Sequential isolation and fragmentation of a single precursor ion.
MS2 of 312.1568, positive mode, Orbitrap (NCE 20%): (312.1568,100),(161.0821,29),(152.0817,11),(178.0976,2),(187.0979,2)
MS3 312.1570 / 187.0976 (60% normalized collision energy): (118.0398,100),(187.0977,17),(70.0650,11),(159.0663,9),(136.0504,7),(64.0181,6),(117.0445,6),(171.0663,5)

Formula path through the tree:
C15H18N7O+, minus C5H7N3O gives C10H11N4+
Adduct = [M+H]+
Formula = C15H17N7O
Smiles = COc1ccnc(N2CCN(c3ncnc4[nH]ccc34)CC2)n1
